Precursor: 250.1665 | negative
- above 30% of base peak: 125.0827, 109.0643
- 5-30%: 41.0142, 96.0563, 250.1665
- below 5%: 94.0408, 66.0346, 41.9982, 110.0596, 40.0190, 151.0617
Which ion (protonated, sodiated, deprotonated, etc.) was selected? [M-H]-. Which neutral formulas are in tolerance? C11H25NO5 (+2.0 ppm), C12H21N5O (-3.3 ppm). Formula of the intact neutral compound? C12H21N5O. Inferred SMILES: CCc1n[nH]c(CNC(=O)NC2(C)CCCC2)n1. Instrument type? Orbitrap ID-X, MSn scans merged into one pseudo-MS2. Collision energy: merged NCE 15/20/40/60.
